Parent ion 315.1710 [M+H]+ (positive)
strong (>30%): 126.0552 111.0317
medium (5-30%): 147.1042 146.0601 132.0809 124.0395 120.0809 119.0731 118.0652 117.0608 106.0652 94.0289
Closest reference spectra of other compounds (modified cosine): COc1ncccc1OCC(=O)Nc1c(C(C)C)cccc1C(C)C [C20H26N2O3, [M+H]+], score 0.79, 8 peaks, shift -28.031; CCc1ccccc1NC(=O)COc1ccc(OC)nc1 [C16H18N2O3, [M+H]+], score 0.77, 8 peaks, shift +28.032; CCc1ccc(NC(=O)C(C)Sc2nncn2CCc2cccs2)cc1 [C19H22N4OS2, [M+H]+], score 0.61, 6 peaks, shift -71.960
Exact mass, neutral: 314.1630
Which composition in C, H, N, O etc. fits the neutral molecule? C18H22N2O3
Note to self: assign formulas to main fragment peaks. 132.0809 C9H10N+, 126.0552 C6H8NO2+, 111.0317 C5H5NO2+
Which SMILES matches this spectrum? CCc1cccc(CC)c1NC(=O)COc1cccnc1OC
Instrument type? Bruker timsTOF Pro 2
CE: 60 eV
Collision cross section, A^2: 176.4
